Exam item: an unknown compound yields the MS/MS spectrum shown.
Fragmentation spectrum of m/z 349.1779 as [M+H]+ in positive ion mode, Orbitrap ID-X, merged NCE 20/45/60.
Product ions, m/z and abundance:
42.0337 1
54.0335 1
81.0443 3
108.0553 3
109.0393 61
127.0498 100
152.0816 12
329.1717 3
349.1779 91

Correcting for [M+H]+, the parent compound comes out at 349.1779 - 1.0073 = 348.1706 Da.
My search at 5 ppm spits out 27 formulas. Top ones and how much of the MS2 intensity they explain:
C16H21FN6O2 -1.1 ppm, 100%
C17H25N4O2P -2.6 ppm, 98%
C15H25FN2O6 +2.8 ppm, 92%
C11H24N8O3S +4.1 ppm, 98%
C13H22F2N6O3 -4.4 ppm, 100%
Coverage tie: C16H21FN6O2 and C13H22F2N6O3. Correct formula C16H21FN6O2, mass error -1.1 ppm, RDBE 9.
Product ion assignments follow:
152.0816 C7H10N3O+, loss of C9H12FN3O
109.0393 C5H5N2O+, loss of C11H17FN4O
108.0553 C5H6N3+, loss of C11H16FN3O2
81.0443 C4H5N2+, loss of C12H17FN4O2
Annotation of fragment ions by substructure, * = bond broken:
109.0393 *C(=O)c1cn(C)cn1
81.0443 *c1cn(C)cn1
The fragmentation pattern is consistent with CC(C)c1nc(N2CCN(C(=O)c3cn(C)cn3)CC2)[nH]c(=O)c1F, formula C16H21FN6O2.
